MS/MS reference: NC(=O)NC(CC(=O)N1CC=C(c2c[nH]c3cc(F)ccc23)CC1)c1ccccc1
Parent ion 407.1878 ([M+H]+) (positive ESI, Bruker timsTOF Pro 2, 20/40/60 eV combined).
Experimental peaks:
106.0656,"20.0" <C7H8N+>
135.0482,"6.5" <C8H6FN+>
149.0704,"6.7" <C8H9N2O+>
185.0640,"26.2" <C12H8FN+>
186.0711,"23.9" <C12H9FN+>
187.0789,"20.5" <C12H10FN+>
188.0862,"7.5" <C12H11FN+>
191.0823,"8.0" <C10H11N2O2+>
198.0717,"7.8" <C13H9FN+>
200.0871,"100.0" <C13H11FN+>
214.0666,"10.6" <C13H9FNO+>
215.0985,"25.6" <C13H12FN2+>
243.0932,"39.6" <C14H12FN2O+>
347.1556,"23.2" <C22H20FN2O+>
364.1825,"5.6" <C22H23FN3O+>
390.1612,"11.1" <C23H21FN3O2+>
